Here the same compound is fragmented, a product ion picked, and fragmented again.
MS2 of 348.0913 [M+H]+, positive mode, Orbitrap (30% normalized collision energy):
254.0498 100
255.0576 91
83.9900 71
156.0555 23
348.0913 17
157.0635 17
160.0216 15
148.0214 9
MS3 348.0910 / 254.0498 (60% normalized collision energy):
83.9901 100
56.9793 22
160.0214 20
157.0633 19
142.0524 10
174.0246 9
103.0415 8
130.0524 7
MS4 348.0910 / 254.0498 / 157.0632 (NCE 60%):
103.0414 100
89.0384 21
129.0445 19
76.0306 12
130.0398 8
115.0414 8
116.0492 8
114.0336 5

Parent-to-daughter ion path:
C18H14N5OS+, minus C6H6O gives C12H8N5S+
- State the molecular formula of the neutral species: C18H13N5OS
- Resolved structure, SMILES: c1ccc(OCc2nnc3sc(-c4cc5ccccc5[nH]4)nn23)cc1
